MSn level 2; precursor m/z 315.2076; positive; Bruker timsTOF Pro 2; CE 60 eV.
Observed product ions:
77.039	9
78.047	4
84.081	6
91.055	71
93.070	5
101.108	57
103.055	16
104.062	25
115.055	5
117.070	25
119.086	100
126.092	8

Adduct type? [M+H]+. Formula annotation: C19H26N2O2. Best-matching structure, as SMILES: CCc1ccc(CC(=O)N2CCCN(C(=O)C3CC3)CC2)cc1.
